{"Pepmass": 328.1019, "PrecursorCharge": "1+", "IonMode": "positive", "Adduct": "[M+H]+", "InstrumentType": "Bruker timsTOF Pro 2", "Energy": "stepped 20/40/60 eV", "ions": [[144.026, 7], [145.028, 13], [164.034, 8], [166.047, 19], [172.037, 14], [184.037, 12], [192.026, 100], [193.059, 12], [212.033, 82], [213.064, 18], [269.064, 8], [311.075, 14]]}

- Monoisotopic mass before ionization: 327.0943
- Assign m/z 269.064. C11H8F3N4O+
- MolecularFormula: C13H12F3N5O2
- Propose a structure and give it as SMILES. NC(=O)CCNC(=O)c1cn(-c2ccccc2C(F)(F)F)nn1
